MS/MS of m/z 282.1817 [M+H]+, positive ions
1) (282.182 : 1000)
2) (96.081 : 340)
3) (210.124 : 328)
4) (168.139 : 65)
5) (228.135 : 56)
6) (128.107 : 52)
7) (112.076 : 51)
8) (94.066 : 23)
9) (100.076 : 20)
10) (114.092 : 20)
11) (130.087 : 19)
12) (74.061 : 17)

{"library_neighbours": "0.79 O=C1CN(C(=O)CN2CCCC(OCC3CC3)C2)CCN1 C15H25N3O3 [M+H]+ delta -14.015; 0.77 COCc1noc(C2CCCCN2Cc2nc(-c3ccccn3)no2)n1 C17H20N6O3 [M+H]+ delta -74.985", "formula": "C14H23N3O3", "fragments": "210.124 C10H16N3O2+, 168.139 C10H18NO+, 96.081 C6H10N+", "smiles": "Cn1cc(OC2CN(CCOC3CCC3)CC2O)cn1", "instrument": "Bruker timsTOF Pro 2", "collision_energy": "stepped 20/40/60 eV", "ccs": "172.3"}
